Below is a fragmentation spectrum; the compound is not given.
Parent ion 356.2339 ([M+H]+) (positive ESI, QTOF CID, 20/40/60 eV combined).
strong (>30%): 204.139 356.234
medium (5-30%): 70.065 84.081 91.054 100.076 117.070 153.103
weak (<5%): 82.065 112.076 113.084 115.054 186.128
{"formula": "C21H29N3O2", "smiles": "N1(CC(O)Cc2ccccc2)CCC(Oc2ccnc(CN(C)C)c2)C1"}
